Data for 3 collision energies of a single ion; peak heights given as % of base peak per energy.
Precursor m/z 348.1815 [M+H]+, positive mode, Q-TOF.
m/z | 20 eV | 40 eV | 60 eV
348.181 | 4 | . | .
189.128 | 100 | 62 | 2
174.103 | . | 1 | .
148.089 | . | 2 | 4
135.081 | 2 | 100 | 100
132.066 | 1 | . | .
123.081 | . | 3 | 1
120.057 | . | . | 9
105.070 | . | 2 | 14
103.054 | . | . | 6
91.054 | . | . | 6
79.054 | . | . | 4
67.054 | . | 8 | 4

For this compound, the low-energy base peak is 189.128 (C13H17O+) and the high-energy base peak is 135.081 (C9H11O+).
Fragments	189.128 C13H17O+; 135.081 C9H11O+; 105.070 C8H9+
Formula	C19H25NO5
Smiles	COc1cc(C2(C(=O)N3CCOC(C(=O)O)C3)CCCC2)ccc1C
Name	4-[1-(3-methoxy-4-methylphenyl)cyclopentanecarbonyl]morpholine-2-carboxylic acid
